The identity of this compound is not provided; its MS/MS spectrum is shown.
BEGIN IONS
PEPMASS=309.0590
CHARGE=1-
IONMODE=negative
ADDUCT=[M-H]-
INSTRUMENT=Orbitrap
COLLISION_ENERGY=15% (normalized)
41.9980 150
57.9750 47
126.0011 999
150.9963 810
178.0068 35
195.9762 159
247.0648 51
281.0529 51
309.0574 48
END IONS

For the [M-H]- case the neutral comes to 309.0590 + 1.0073 = 310.0663 Da.
Mass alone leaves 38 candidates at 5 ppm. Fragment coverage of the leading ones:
C9H16FN4O3PS -0.6 ppm, 100%
C8H12F2N6O3S +1.0 ppm, 91%
C10H16ClFN4O2S -1.2 ppm, 100%
C11H14N6OS2 -2.5 ppm, 100%
C11H20ClN2O2PS -2.9 ppm, 93%
Tie-break: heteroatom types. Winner C11H14N6OS2 (-2.5 ppm, RDBE 8); runner-up C9H16FN4O3PS needs more element kinds.
My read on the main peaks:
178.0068 C5H2N6S-, loss of C6H11OS
126.0011 C5H4NOS-, loss of C6H9N5S
57.9750 CNS-, loss of C10H13N5OS
41.9980 CNO-, loss of C10H13N5S2; cyanate
Rough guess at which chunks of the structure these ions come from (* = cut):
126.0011 *NC(=O)c1cccs1
Compound: CCCCn1nnc(NC(=S)NC(=O)c2cccs2)n1; Formula: C11H14N6OS2
